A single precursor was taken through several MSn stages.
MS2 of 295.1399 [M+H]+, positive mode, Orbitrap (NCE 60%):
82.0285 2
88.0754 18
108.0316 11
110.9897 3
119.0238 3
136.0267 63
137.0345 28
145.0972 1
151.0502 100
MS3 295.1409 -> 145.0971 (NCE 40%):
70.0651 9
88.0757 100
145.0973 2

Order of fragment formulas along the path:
C13H19N4O4+ -(C7H6N2O2)-> C6H13N2O2+
Formula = C13H18N4O4
Smiles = COc1ccc(NC(=O)NCC(=O)N2CCOCC2)cn1
